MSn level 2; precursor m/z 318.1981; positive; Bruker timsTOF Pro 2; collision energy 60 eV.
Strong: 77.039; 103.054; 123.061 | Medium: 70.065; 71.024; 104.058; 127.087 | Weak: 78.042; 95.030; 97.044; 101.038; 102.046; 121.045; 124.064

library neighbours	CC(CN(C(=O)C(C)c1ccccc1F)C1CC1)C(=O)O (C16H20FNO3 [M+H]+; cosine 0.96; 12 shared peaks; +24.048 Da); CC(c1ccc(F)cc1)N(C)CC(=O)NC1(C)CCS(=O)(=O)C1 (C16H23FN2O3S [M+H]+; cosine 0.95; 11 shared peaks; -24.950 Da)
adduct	[M+H]+
formula	C18H24FN3O
fragments	123.061 C8H8F+; 103.054 C8H7+; 77.039 C6H5+
rdbe	8
smiles	CC(c1ccccc1F)N(Cc1nnc(C(C)(C)C)o1)C1CC1
